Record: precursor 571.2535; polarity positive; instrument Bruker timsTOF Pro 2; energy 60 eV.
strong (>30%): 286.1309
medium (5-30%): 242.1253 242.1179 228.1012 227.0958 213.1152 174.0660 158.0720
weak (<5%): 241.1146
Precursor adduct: [2M+H]+. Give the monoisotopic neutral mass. 285.1226. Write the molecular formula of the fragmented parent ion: C28H31N10O4+. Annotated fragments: 286.1309 C14H16N5O2+. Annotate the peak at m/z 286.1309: C14H16N5O2+. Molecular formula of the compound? C14H15N5O2. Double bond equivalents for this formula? 10. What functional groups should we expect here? amide; benzene ring; imidazole. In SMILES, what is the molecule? Cc1cc(-c2noc(C(C)(C)C(N)=O)n2)cc2nc[nH]c12.
